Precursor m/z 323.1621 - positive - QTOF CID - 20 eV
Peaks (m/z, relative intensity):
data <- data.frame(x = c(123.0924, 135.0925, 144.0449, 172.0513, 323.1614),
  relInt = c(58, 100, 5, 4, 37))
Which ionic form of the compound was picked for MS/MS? [M+H]+
Candidate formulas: C17H18N6O (+1.9 ppm), C9H22F4N6S (-4.5 ppm), C12H24FN4O3P (-6.8 ppm), C16H25F3OS (-9.3 ppm); 39 CHNOPSFCl formulas within 10 ppm
Suggest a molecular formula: C17H18N6O
Calculate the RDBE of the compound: 12
Structure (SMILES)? CN(C)c1ncccc1CNC(=O)c1cccc(-n2ccnn2)c1
Which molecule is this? N-{[2-(dimethylamino)pyridin-3-yl]methyl}-3-(1H-1,2,3-triazol-1-yl)benzamide
